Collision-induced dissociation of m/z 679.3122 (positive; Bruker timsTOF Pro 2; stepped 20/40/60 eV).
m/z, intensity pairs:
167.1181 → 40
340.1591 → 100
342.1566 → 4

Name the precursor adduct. [2M+H]+. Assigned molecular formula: C17H23ClFN3O. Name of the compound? N-[2-(2-chloro-4-fluorophenyl)ethyl]-7-methyl-2,7-diazaspiro[4.4]nonane-2-carboxamide. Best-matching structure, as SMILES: CN1CCC2(CCN(C(=O)NCCc3ccc(F)cc3Cl)C2)C1.
